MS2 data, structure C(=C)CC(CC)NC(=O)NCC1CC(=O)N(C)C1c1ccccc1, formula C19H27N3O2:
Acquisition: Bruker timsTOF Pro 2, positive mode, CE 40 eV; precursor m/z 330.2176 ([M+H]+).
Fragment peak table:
Strong [over 30%]: 176.1073 [C11H14NO+], 131.0858 [C10H11+], 91.0545 [C7H7+], 231.1129 [C13H15N2O2+]. Medium [5 to 30%]: 129.0704 [C10H9+], 188.1071 [C12H14NO+], 174.0920 [C11H12NO+], 117.0702 [C9H9+].
